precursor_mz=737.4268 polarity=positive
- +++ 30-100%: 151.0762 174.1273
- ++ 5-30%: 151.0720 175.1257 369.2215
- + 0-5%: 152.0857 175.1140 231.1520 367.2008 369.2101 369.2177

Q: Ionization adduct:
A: [2M+H]+
Q: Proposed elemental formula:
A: C22H28N2O3
Q: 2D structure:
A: COc1ccc(CNC(=O)C(C)N2CCc3cc(C)ccc3C2)cc1OC
Q: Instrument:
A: Bruker timsTOF Pro 2
Q: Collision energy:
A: 60 eV
